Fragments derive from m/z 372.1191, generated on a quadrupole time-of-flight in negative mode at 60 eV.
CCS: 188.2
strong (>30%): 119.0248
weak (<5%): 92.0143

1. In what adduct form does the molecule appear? [M+HCOO]-
2. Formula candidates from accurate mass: C9H18F5N3O4 (-2.6 ppm), C15H16F3N3O2 (+4.4 ppm), C20H19ClFN (+5.8 ppm), C15H22FN3S2 (-9.2 ppm); 51 CHNOPSFCl formulas within 10 ppm
3. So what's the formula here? C15H16F3N3O2
4. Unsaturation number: 8
5. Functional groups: amide, nitrile, pyridine, trifluoromethyl
6. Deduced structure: FC(F)(F)CC(=O)NC1CCC(Oc2ccc(C#N)cn2)CC1
7. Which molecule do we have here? N-{4-[(5-cyanopyridin-2-yl)oxy]cyclohexyl}-3,3,3-trifluoropropanamide
